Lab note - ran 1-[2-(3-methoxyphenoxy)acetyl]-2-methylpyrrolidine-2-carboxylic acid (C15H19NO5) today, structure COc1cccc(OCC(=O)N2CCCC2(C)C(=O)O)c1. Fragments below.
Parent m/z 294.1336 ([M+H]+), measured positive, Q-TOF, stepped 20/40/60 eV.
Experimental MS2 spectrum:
| m/z | RelativeIntensity | annotation |
| ---: | ---: | ---: |
| 248.1287 | 100 | C14H18NO3+ |
| 220.1338 | 54 | C13H18NO2+ |
| 137.0603 | 49 | C8H9O2+ |
| 107.0495 | 41 | C7H7O+ |
| 84.0811 | 34 | C5H10N+ |
| 77.0389 | 31 | C6H5+ |
| 294.1340 | 31 | C15H20NO5+ |
| 92.0260 | 23 | C6H4O+ |
| 109.0653 | 17 | C7H9O+ |
| 142.0867 | 11 | C7H12NO2+ |
| 112.0761 | 8 | C6H10NO+ |
| 114.0918 | 8 | C6H12NO+ |
| 96.0812 | 8 | C6H10N+ |
| 97.0883 | 5 | C6H11N+ |
| 94.0418 | 5 | C6H6O+ |
| 165.0553 | 4 | C9H9O3+ |
| 125.0602 | 4 | C7H9O2+ |
| 130.0869 | 4 | C6H12NO2+ |
| 170.0816 | 4 | C8H12NO3+ |
| 105.0338 | 3 | C7H5O+ |
CCS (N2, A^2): 170.6
